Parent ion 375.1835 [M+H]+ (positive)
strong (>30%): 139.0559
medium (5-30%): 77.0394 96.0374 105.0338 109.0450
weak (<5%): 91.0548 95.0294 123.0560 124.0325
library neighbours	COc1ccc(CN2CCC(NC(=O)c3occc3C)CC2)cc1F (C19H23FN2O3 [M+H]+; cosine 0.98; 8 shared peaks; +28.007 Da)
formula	C19H23FN4O3
diagnostic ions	109.0450 = fluorobenzyl; 91.0548 = benzyl/tropylium
smiles	COc1ccc(CN2CCN(C(=O)c3nc(C)c(C)[nH]c3=O)CC2)cc1F
instrument	Bruker timsTOF Pro 2
collision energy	60 eV
ccs	190.8
